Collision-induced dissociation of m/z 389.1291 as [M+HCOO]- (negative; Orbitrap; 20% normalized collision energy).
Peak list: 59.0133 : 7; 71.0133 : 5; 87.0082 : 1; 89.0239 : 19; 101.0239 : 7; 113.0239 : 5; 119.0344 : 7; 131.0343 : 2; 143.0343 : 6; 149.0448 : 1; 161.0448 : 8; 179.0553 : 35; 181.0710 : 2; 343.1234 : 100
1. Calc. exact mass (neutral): 344.1319
2. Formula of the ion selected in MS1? C13H25O13-
3. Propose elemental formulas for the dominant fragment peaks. 343.1234 C12H23O11-; 179.0553 C6H11O6-; 89.0239 C3H5O3-
4. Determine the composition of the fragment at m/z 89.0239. C3H5O3-
5. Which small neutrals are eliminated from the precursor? CH2O2 (formic acid from the adduct) to 343.1234
6. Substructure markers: 113.0239 = hexuronic-acid or hexose ring fragment; 59.0133 = acetate or sugar cross-ring ion
7. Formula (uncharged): C12H24O11
8. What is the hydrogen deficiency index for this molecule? 1
9. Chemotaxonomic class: Fatty Acyls / Fatty acyl glycosides
10. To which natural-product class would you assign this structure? Carbohydrates / Saccharides
11. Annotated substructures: alcohol, glycoside
12. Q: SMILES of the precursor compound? OCC(O)C(O)C(OC1OC(CO)C(O)C(O)C1O)C(O)CO
